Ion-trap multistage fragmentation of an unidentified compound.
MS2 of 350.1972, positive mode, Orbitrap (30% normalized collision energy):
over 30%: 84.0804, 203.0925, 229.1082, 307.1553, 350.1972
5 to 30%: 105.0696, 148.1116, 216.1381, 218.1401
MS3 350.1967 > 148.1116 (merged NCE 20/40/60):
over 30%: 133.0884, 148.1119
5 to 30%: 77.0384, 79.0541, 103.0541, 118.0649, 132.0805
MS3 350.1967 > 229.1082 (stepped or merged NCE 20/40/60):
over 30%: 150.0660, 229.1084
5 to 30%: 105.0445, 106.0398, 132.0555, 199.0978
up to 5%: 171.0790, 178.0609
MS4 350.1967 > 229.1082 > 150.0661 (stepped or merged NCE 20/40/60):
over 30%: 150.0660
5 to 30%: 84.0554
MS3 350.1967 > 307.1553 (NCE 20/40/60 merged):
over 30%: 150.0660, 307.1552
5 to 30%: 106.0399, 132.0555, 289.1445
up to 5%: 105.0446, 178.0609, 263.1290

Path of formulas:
C20H24N5O+ -(C10H10N4O)-> C10H14N+
C20H24N5O+ -(C8H11N)-> C12H13N4O+
C20H24N5O+ -(C2H5N)-> C18H19N4O+
1. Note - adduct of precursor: [M+H]+
2. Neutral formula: C20H23N5O
3. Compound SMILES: CC(C(=O)N1CCC(Nc2cccn3ncnc23)CC1)c1ccccc1
4. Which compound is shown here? 2-PHENYL-1-[4-({[1,2,4]TRIAZOLO[1,5-A]PYRIDIN-8-YL}AMINO)PIPERIDIN-1-YL]PROPAN-1-ONE
